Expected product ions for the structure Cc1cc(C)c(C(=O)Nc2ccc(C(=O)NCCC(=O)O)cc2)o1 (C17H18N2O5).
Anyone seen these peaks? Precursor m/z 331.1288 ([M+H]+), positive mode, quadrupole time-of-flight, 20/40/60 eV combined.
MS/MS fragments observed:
121.029	0.06
123.045	0.81
242.082	1.00
CCS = 187.6
